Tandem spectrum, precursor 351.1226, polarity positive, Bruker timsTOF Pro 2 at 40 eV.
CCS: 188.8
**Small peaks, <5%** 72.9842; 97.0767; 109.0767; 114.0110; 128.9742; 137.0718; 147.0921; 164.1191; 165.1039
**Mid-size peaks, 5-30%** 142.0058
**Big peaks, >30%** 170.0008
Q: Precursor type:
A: [M+H]+
Q: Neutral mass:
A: 350.1146
Q: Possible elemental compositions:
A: C16H19ClN4O3 (+2.2 ppm), C12H24ClFO8 (+2.7 ppm), C10H18N6O8 (-9.4 ppm); 101 CHNOPSFCl formulas within 10 ppm
Q: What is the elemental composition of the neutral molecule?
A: C16H19ClN4O3
Q: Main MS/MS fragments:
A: 170.0008 C7H5ClNO2+, 142.0058 C6H5ClNO+, 114.0110 C5H5ClN+
Q: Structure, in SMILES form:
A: COc1ncc(C(=O)NC2CCOC2c2cnn(C)c2C)cc1Cl
